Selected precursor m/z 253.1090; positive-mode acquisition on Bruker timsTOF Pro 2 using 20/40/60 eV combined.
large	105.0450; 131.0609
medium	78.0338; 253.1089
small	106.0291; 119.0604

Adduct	[M+H]+
Formula	C14H12N4O
Groups	amide, pyridine, imidazole
Smiles	O=C(NCc1cn2ccccc2n1)c1ccncc1
Name	N-({imidazo[1,2-a]pyridin-2-yl}methyl)pyridine-4-carboxamide
